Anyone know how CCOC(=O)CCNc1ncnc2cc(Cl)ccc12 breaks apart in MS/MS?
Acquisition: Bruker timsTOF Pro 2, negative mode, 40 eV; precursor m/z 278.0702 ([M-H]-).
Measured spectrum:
- Faint (below 5%): 115.0296
- Moderate (5-30%): 142.0403
- Intense (above 30% of base peak): 178.0183, 151.0076
